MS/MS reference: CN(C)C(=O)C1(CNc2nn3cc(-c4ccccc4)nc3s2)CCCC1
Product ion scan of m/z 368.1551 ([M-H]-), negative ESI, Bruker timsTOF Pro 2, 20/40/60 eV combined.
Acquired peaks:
98.071 7%
122.097 4% "C8H12N-"
140.108 56% "C8H14NO-"
174.025 46%
175.032 25%
194.130 100%
368.155 96% "C19H22N5OS-"
